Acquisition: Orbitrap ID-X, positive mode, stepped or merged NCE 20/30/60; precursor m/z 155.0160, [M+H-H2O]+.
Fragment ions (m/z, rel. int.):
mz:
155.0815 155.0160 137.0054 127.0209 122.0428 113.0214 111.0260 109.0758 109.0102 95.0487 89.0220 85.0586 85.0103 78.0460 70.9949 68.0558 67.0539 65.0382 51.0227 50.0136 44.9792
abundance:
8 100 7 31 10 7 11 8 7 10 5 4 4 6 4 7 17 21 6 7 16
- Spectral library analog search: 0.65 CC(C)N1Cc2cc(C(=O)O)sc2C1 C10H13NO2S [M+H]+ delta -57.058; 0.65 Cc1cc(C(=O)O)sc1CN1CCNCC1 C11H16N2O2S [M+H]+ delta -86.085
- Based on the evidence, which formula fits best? C7H8O3S
- What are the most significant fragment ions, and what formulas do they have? 137.0054 C7H5OS+, 127.0209 C6H7OS+, 111.0260 C6H7S+, 109.0102 C6H5S+, 85.0103 C4H5S+
- SMILES: COCc1ccc(C(=O)O)s1
- What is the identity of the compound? 5-(methoxymethyl)thiophene-2-carboxylic acid
